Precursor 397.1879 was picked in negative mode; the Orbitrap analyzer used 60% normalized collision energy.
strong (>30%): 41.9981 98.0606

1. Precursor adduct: [M-H]-
2. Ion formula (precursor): C21H25N4O4-
3. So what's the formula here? C21H26N4O4
4. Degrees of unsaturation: 11
5. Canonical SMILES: COc1cccc(C(=O)NCC(=O)N2CCCCC2c2nnc(C3CCC3)o2)c1
